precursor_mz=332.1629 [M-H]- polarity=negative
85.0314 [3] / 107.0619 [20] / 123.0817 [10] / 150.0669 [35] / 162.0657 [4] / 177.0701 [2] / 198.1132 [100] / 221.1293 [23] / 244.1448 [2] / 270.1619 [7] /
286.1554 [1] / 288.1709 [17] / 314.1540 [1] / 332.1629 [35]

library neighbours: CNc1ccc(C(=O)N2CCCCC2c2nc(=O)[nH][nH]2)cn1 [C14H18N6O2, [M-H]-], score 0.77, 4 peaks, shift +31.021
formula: C17H23N3O4
smiles: O=C(O)C1CCC(C2CCN(C(=O)c3cc(C4CC4)[nH]n3)CC2)O1
instrument: Bruker timsTOF Pro 2
collision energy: 40 eV
ccs: 184.1
